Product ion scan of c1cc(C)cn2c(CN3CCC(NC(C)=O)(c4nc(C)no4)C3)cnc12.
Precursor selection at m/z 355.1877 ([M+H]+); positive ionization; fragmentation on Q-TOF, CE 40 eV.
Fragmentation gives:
133.0770 = 15; 145.0770 = 100; 164.0830 = 20
Ion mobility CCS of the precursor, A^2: 186.0
